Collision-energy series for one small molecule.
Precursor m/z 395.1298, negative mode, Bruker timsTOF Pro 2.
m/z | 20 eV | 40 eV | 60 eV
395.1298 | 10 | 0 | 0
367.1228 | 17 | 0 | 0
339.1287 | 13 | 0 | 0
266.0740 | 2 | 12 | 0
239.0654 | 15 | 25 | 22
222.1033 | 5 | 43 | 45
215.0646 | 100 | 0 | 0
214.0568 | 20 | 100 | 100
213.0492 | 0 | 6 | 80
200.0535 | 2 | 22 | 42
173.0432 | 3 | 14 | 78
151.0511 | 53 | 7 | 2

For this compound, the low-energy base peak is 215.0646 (C12H11N2S-) and the high-energy base peak is 214.0568 (C12H10N2S-).
Question: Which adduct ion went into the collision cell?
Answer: [M-H]-
Question: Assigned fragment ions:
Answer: 215.0646 C12H11N2S-, 214.0568 C12H10N2S-, 213.0492 C12H9N2S-, 200.0535 C12H10NS-
Question: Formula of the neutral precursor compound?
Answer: C19H20N6O2S
Question: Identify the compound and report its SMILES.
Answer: CN(C)C(=O)Cn1cc(C(=O)Nc2nc(-c3ccc4c(c3)CCC4)cs2)nn1
